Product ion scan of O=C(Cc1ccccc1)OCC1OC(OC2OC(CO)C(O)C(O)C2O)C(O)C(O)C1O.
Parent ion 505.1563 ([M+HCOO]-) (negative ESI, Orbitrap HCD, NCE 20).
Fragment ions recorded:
strong (>30%): 91.055 [C7H7-] 135.045 [C8H7O2-] 323.096 341.106
medium (5-30%): 459.148 [C20H27O12-]
weak (<5%): 87.008 [C3H3O3-] 101.024 [C4H5O3-]
